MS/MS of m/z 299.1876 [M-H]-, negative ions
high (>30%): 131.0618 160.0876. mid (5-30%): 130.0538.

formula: C17H24N4O
smiles: CC1CCCCC1NC(=O)NCCc1nc2ccccc2[nH]1
instrument: Bruker timsTOF Pro 2
collision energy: stepped 20/40/60 eV
ccs: 187.6
